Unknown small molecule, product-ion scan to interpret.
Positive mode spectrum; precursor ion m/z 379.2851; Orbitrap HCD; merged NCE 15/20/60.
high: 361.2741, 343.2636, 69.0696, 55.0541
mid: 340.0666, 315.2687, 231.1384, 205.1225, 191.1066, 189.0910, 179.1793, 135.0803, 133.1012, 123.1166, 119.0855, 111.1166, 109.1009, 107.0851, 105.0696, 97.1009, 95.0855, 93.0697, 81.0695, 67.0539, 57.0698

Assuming [M+H-H2O]+, subtracting the adduct gives 379.2851 + 17.0033 = 396.2884 Da for the neutral.
We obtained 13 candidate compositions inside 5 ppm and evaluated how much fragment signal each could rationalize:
C16H40N6O3S +0.3 ppm, 71%
C23H40O5 +2.1 ppm, 80%
C17H41N4O4P +4.7 ppm, 73%
The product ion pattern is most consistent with C23H40O5 (mass error +2.1 ppm, RDBE 4).
Top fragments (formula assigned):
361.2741 C23H37O3+, loss of water (H2O)
343.2636 C23H35O2+, loss of two waters (H4O2)
205.1225 C13H17O2+, loss of C10H22O2
69.0696 C5H9+, loss of C18H30O4; prenyl cation
55.0541 C4H7+, loss of C19H32O4
Rough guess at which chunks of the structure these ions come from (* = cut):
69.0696 *CC(C)CC
55.0541 *C(C)CC
Ontology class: Prenol lipids / Diterpenoids
So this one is Radiclonic acid, C23H40O5, with SMILES CCC(C)CC(C)CC(CO)CC(C)C=C(C)C=C(CC(C)C(=O)O)C(=O)O.
